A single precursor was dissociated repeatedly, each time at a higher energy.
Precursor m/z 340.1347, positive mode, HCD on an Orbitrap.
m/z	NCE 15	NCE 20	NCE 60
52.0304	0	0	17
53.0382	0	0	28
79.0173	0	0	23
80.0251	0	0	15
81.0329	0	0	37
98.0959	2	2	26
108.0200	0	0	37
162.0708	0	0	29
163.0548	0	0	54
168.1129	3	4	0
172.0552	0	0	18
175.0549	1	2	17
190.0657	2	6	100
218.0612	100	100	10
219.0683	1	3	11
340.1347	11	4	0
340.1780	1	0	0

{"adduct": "[M+H]+", "fragments": "218.0612 C12H9FNO2+; 172.0552 C11H7FN+; 162.0708 C10H9FN+; 108.0200 C6H4O2+; 81.0329 C5H5O+; 80.0251 C5H4O+; 79.0173 C5H3O+; 53.0382 C4H5+", "formula": "C20H18FNO3", "smiles": "c1(OCc2ccc(C(=O)Nc3ccc(F)cc3)o2)ccc(C)c(C)c1"}
